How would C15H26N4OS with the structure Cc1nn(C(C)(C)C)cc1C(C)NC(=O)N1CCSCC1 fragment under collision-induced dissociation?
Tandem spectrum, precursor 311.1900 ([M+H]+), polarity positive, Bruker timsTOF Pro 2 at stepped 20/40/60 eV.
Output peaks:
    83.061 = 32.9
    104.054 = 11.8
    109.077 = 100.0
    130.033 = 31.0
    152.082 = 11.5
    173.075 = 34.8
    255.128 = 20.0
    311.191 = 7.9
CCS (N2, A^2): 180.6
